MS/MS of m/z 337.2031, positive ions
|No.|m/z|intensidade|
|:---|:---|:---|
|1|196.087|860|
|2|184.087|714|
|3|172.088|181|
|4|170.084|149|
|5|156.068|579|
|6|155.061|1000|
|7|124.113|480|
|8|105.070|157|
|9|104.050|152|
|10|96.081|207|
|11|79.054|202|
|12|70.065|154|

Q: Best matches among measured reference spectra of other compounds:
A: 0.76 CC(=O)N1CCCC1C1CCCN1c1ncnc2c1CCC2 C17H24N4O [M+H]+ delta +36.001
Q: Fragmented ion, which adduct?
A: [M+H]+
Q: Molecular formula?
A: C20H24N4O
Q: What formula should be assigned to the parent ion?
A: C20H25N4O+
Q: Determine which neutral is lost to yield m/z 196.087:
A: C8H15NO
Q: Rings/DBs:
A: 11
Q: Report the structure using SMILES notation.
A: C1CC(C2CCCN2C(C)=O)N(c2ccnc(-c3ccccc3)n2)C1
Q: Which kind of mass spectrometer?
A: Bruker timsTOF Pro 2
Q: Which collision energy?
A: 60 eV
Q: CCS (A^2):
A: 180.5
